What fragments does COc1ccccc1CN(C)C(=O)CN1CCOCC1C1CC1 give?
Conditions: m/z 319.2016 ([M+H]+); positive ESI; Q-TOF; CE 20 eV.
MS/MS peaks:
small, ≤ 5 %: m/z 197.129
medium, 5–30 %: m/z 121.066; 235.145
large, > 30 %: m/z 140.108; 319.202
CCS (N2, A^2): 174.5
